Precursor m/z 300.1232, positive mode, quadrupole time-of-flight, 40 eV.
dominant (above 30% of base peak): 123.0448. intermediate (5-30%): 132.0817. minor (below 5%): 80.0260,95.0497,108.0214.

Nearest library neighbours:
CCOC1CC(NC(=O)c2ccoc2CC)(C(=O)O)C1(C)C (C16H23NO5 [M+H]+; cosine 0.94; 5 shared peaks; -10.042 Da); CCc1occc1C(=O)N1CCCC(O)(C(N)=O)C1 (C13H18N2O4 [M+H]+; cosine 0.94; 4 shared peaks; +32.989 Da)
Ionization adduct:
[M+H]+
Which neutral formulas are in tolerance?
C17H17NO4 (+0.6 ppm), C10H17N7O2S (-1.7 ppm), C9H21N3O6S (+2.7 ppm), C14H18FNO5 (-3.3 ppm), C11H22ClNO6 (+7.9 ppm); 33 CHNOPSFCl formulas within 10 ppm
What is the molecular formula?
C17H17NO4
Fragment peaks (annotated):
132.0817 C9H10N+; 123.0448 C7H7O2+; 108.0214 C6H4O2+
Connectivity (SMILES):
CCc1occc1C(=O)N1CCc2ccccc2C1C(=O)O
